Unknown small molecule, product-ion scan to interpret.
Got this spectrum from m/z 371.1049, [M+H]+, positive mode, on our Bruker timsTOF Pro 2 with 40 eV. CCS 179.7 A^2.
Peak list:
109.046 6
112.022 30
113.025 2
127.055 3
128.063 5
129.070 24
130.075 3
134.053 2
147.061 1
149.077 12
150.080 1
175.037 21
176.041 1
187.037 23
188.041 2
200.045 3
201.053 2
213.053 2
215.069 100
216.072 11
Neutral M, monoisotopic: 370.0963
Precursor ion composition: C17H18F3N2O2S+
Assigned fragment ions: 215.069 C11H10F3O+; 187.037 C9H6F3O+; 175.037 C8H6F3O+
Which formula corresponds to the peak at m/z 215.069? C11H10F3O+
How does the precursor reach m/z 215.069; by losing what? C6H8N2OS
Identify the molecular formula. C17H17F3N2O2S
How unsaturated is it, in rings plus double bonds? 9
Which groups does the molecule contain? amide; benzene ring; thiazole; trifluoromethyl
Propose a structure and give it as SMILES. CC(NC(=O)C1(c2cccc(OC(F)(F)F)c2)CCC1)c1nccs1
